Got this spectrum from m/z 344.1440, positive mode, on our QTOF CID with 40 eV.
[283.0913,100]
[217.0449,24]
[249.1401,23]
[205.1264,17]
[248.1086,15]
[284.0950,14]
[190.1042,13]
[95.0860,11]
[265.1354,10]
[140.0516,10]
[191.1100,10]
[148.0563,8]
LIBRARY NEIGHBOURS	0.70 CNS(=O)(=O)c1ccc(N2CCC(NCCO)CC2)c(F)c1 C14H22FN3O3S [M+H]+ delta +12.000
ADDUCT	[M+H]+
NEUTRAL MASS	343.1366
FORMULA	C15H22FN3O3S
FRAGMENTS	283.0913 C13H16FN2O2S+; 249.1401 C14H18FN2O+; 217.0449 C8H10FN2O2S+
SMILES	CNS(=O)(=O)c1ccc(N2CCCC(CC(N)=O)CC2)c(F)c1
